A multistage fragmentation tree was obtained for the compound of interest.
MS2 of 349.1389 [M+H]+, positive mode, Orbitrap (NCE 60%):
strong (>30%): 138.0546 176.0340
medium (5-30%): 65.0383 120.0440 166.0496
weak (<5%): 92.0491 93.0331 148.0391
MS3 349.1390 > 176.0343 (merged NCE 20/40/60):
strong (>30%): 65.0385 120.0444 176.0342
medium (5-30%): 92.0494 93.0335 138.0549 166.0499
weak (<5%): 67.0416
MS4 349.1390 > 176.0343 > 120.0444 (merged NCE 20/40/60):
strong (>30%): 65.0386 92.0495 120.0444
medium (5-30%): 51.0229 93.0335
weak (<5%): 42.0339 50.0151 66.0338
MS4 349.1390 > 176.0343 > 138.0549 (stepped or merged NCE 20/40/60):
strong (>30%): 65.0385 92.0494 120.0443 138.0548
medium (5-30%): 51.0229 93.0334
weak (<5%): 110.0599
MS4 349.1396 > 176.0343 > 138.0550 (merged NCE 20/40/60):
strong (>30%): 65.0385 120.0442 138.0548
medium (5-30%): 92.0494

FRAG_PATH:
C17H21N2O6+ -(C8H15NO3)-> C9H6NO3+ -(C2O2)-> C7H6NO+
Formula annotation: C17H20N2O6
Identify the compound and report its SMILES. O=c1oc2c(C(=O)N3CCC(C(O)C(=O)OC)CC3)cccc2n1C
